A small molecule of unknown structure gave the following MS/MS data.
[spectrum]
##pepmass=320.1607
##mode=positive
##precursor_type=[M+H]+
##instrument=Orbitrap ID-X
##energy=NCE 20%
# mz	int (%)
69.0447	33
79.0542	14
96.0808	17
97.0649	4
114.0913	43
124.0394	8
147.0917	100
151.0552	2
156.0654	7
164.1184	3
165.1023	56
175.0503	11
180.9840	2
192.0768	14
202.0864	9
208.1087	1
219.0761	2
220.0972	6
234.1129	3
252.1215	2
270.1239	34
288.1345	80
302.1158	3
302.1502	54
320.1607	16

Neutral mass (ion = [M+H]+): 320.1607 - 1.0073 = 319.1534 Da.
Tolerance 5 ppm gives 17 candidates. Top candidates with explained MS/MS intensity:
C8H23ClFN7O3 -0.2 ppm, 42%
C16H21N3O4 +0.7 ppm, 91%
C14H23F2N3OS +1.4 ppm, 84%
C9H21N9O2S -1.5 ppm, 83%
C10H22N7O3P +3.9 ppm, 60%
The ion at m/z 175.0503 discriminates the candidates: C16H21N3O4 gives C9H7N2O2+, while C14H23F2N3OS offers no subformula.
Fragment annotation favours C16H21N3O4, with a +0.7 ppm error and RDBE of 8.
Here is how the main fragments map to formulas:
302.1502 C16H20N3O3+, loss of water (H2O)
288.1345 C15H18N3O3+, loss of methanol (CH4O)
165.1023 C9H13N2O+, loss of C7H9NO3
147.0917 C9H11N2+, loss of C7H11NO4
114.0913 C6H12NO+, loss of C10H10N2O3
Cleaved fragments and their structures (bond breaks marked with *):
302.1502 *C1CC(Cn2cccn2)CC1NC(=O)c1occc1COC
288.1345 *Cc1ccoc1C(=O)NC1CC(Cn2cccn2)CC1O
165.1023 *C1CC(Cn2cccn2)CC1O
147.0917 *C1CC(Cn2cccn2)CC1*
Identified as COCc1ccoc1C(=O)NC1CC(Cn2cccn2)CC1O (molecular formula C16H21N3O4).
